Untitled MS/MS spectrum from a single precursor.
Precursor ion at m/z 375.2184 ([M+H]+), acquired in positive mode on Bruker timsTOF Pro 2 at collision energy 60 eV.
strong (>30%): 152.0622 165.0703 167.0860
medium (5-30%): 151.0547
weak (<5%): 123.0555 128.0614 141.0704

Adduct [M+H]+ -> M = 375.2184 - 1.0073 = 374.2111 Da
Candidate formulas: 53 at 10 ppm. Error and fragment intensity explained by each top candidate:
C23H26N4O +1.2 ppm, 99%
C20H27FN4O2 -1.8 ppm, 99%
C23H34S2 +2.5 ppm, 65%
C21H31N2O2P -3.2 ppm, 99%
C16H23FN10 +5.4 ppm, 98%
Fragment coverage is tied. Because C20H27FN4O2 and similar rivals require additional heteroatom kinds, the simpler C23H26N4O is chosen (+1.2 ppm; RDBE 13).
Top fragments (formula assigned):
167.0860 C13H11+, loss of C10H16N4O
165.0703 C13H9+, loss of C10H18N4O
141.0704 C11H9+, loss of C12H18N4O
128.0614 C10H8+, loss of C13H19N4O
Output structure C1CN(C(=O)c2cc(C)n(C)n2)CCN1C(c1ccccc1)c1ccccc1, formula C23H26N4O.
